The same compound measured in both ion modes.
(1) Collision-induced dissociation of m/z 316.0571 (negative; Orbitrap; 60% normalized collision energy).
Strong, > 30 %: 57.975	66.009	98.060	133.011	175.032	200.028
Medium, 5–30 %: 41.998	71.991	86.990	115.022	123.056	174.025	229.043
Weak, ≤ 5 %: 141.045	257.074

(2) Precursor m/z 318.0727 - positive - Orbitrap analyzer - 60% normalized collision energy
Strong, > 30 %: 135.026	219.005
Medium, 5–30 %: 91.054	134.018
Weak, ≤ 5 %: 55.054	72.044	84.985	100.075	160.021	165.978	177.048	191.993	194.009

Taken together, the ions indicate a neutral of 317.0644 from 316.0571 as [M-H]-; 317.0654 from 318.0727 as [M+H]+.
Formula: C15H15N3OS2. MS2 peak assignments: from the [M+H]+ precursor, 219.005 C10H7N2S2+; 160.021 C9H6NS+; 100.075 C5H10NO+. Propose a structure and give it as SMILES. N(C(=O)C1CCC1)C(=S)Nc1nc(-c2ccccc2)cs1.
